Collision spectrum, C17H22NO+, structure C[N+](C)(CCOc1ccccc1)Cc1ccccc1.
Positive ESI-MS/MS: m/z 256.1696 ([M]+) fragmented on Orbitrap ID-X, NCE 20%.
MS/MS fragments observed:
Product m/z	Height	Annotation
72.081	100	C4H10N+
91.054	78	C7H7+
164.107	39	C10H14NO+
256.170	88	C17H22NO+
